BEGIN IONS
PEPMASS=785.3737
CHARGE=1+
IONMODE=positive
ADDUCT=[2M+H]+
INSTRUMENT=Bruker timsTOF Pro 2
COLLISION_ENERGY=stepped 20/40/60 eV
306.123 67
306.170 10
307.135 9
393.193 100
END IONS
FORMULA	C22H24N4O3
PRECURSOR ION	C44H49N8O6+
SMILES	Cc1c(NCc2cc(=O)n3cccc(C)c3n2)cccc1C(=O)N1CCOCC1
